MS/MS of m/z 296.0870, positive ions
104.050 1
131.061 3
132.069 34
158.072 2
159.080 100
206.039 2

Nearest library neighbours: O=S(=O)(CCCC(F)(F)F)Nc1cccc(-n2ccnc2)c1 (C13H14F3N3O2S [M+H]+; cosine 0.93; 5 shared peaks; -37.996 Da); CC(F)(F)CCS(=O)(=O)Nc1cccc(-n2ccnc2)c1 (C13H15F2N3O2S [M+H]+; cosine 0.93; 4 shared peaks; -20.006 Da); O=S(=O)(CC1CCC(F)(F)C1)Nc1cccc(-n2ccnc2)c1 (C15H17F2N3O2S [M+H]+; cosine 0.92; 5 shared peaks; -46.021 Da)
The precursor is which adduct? [M+H]+
What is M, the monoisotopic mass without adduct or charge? 295.0791
Which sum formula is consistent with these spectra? C13H14FN3O2S
Structure, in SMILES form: O=S(=O)(CC1(F)CC1)Nc1cccc(-n2ccnc2)c1
MS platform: Bruker timsTOF Pro 2
Which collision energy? 40 eV
CCS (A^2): 168.8
